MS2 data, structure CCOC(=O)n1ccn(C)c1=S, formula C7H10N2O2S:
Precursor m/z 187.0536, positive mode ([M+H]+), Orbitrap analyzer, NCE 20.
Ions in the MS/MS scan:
78.0131 : 3; 79.0210 : 4; 88.0213 : 3
115.0322 : 100; 143.0637 : 22; 159.0223 : 3
187.0539 : 11
